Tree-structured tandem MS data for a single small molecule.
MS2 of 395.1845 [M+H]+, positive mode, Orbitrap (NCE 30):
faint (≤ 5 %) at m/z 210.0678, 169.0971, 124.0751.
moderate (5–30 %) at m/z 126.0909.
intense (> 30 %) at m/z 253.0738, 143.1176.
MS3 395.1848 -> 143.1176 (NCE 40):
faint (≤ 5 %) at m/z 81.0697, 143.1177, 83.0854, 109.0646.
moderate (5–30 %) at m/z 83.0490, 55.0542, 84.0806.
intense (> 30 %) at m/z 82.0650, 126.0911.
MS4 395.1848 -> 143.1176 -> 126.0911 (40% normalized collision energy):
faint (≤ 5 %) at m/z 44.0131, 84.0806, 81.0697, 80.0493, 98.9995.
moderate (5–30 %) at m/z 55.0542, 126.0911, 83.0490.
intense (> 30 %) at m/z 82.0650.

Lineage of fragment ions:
C19H28ClN4O3+ -(C12H13ClN2O2)-> C7H15N2O+ -(H3N)-> C7H12NO+
- Deduce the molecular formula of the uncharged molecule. C19H27ClN4O3
- Suggested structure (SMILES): COc1ccc(Cl)cc1N1CCC(NC(=O)N2CCC(CC(N)=O)CC2)C1
